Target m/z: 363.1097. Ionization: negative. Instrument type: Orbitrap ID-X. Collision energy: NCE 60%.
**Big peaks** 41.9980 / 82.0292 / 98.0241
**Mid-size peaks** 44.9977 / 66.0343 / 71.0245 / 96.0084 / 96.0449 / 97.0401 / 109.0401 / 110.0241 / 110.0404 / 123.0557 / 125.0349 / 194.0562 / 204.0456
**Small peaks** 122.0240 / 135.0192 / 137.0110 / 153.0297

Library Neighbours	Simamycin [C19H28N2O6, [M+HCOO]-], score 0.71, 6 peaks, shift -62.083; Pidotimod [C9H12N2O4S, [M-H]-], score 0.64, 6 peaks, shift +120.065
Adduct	[M+HCOO]-
Candidate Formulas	C8H20F2N6OS2 (+2.2 ppm), C12H20Cl2N6 (-3.6 ppm), C15H15FN4O3 (-4.2 ppm), C14H23Cl2F3 (-4.4 ppm); 32 CHNOPSFCl formulas within 5 ppm
Formula	C15H15FN4O3
Diagnostic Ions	41.9980 = cyanate
Smiles	Cc1noc(CNC(=O)C2CC(=O)N(c3ccc(F)cc3)C2)n1
